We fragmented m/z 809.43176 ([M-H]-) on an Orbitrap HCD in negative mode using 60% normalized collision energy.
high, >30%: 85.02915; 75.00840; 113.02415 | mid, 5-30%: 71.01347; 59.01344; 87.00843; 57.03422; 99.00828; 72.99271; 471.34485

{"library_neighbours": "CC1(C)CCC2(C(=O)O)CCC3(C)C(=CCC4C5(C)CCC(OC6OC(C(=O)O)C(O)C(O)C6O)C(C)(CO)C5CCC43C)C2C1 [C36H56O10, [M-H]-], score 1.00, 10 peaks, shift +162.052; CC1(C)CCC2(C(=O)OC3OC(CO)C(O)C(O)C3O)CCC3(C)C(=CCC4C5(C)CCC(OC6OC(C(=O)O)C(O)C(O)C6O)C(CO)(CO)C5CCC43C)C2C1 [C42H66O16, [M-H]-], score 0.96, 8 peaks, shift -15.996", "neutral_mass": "810.4402", "formula": "C42H66O15", "diagnostic_ions": "113.02415 = hexuronic-acid or hexose ring fragment; 59.01344 = acetate or sugar cross-ring ion", "class": "Terpene glycosides", "np_class": "Terpenoids / Triterpenoids / Oleanane triterpenoids", "smiles": "CC1(C)CCC2(C(=O)OC3OC(CO)C(O)C(O)C3O)CCC3(C)C(=CCC4C5(C)CCC(OC6OC(C(=O)O)C(O)C(O)C6O)C(C)(CO)C5CCC43C)C2C1", "name": "Ilexoside xlviii", "reported_from": "Chenopodium quinoa, Ilex rotunda and 2 more"}
